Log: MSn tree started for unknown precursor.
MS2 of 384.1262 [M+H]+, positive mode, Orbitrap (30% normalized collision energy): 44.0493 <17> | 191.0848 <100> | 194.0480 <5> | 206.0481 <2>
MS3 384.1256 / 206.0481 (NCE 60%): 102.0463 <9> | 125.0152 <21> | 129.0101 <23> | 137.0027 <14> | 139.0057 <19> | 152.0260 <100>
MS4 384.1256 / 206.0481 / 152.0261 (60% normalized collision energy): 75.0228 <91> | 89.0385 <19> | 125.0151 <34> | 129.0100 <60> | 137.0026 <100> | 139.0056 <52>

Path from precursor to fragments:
C16H23ClN5O2S+, minus C6H14N2O2S gives C10H9ClN3+, minus C2H2N2 gives C8H7ClN+
{"formula": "C16H22ClN5O2S", "smiles": "CNS(=O)(=O)C1CCN(Cc2nnc(-c3ccc(Cl)cc3)n2C)CC1"}
